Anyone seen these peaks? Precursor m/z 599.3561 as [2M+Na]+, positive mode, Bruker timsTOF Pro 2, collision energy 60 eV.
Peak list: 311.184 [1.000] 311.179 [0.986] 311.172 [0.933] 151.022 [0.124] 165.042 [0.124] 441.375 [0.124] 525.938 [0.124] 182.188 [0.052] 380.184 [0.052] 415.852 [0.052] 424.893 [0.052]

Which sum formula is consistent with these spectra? C17H24N2O2
Output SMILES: C=CCNC(=O)C(C)N1CCCc2cc(OC)ccc2C1
